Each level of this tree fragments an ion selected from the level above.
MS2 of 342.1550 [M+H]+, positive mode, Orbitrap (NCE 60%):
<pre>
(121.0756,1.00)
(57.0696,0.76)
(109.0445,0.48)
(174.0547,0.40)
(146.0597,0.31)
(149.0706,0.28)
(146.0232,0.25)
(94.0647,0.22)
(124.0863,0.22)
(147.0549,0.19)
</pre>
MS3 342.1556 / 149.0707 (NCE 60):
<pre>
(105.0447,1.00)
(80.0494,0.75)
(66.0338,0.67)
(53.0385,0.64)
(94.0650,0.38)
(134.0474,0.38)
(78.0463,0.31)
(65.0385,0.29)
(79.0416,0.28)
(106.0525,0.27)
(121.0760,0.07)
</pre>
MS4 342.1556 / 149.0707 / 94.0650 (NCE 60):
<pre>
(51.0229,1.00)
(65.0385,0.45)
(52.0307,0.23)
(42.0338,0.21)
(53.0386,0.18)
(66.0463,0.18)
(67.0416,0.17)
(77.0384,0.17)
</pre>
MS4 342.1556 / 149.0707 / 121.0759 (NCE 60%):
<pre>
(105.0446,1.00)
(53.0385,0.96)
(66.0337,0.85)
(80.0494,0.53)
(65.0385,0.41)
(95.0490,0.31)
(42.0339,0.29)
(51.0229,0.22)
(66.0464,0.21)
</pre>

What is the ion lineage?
C17H20N5O3+, minus C9H11N3O2 gives C8H9N2O+, minus C2HNO gives C6H8N+
C17H20N5O3+, minus C9H11N3O2 gives C8H9N2O+, minus CO gives C7H9N2+
Question: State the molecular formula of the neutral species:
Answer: C17H19N5O3
Question: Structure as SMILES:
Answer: CN1C(=O)CC(C(=O)Nc2cccc(C(N)=O)c2)C1c1ccnn1C
